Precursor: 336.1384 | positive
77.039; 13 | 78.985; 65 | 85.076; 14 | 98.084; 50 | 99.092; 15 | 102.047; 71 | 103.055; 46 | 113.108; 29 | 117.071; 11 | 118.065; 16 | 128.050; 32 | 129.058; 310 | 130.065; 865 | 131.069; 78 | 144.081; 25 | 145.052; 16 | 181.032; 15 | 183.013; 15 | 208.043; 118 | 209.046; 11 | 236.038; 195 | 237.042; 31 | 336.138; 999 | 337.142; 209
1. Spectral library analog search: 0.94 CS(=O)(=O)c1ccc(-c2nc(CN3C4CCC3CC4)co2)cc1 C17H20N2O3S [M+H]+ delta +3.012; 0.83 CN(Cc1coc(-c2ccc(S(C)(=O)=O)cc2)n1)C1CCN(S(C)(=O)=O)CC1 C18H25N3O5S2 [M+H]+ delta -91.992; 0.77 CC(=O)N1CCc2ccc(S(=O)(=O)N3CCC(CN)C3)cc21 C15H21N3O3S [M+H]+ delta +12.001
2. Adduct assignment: [M+H]+
3. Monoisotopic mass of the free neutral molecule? 335.1304
4. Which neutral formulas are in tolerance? C13H22FN3O4S (-1.1 ppm), C16H21N3O3S (+2.3 ppm), C21H18FNO2 (-3.1 ppm), C9H22FN3O9 (-8.6 ppm), C13H22F5NOS (-9.3 ppm); 60 CHNOPSFCl formulas within 10 ppm
5. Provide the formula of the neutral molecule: C16H21N3O3S
6. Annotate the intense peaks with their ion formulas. 236.038 C11H10NO3S+, 208.043 C10H10NO2S+, 130.065 C9H8N+, 129.058 C9H7N+, 78.985 CH3O2S+
7. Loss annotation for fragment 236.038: C5H12N2
8. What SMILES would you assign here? CC1CN(Cc2coc(-c3ccc(S(C)(=O)=O)cc3)n2)CCN1
9. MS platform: Bruker timsTOF Pro 2
10. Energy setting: stepped 20/40/60 eV
11. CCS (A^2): 188.5
